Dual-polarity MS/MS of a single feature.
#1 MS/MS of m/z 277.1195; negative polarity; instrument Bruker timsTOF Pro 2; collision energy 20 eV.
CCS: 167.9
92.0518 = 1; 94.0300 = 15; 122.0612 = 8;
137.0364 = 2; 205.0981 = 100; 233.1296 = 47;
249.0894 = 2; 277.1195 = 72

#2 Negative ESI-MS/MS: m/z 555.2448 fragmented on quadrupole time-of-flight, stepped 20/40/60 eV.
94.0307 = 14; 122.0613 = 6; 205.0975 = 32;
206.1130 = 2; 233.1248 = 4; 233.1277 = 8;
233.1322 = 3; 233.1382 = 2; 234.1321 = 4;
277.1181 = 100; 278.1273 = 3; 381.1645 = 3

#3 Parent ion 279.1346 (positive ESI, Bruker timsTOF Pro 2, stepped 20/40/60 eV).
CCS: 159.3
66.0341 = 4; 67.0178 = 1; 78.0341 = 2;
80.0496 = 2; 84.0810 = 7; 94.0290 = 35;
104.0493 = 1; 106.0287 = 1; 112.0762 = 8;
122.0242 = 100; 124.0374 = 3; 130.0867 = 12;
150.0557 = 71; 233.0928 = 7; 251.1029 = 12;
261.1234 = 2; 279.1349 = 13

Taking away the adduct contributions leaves 278.1268 from 277.1195 as [M-H]-, 278.1260 from 555.2448 as [2M-H]-, 278.1273 from 279.1346 as [M+H]+.
Write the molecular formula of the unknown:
C14H18N2O4
Interpreted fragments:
from the [M+H]+ precursor, 251.1029 C12H15N2O4+; 150.0557 C8H8NO2+; 130.0867 C6H12NO2+; 122.0242 C6H4NO2+; 94.0290 C5H4NO+
Known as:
1-(2-ethoxypyridine-3-carbonyl)piperidine-3-carboxylic acid
Structure, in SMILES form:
C(=O)(c1cccnc1OCC)N1CCCC(C(=O)O)C1
